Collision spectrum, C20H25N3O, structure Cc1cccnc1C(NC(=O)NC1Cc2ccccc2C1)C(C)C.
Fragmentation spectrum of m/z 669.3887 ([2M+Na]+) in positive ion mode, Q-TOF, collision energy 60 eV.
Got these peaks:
Abundant (over 30%): 187.122 [C12H15N2+] 346.186 [C20H25N3NaO+]
Less abundant (5 to 30%): 182.056 [C10H9NNaO+] 182.060
Low abundance (up to 5%): 81.070 213.100 [C11H14N2NaO+]
CCS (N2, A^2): 263.0
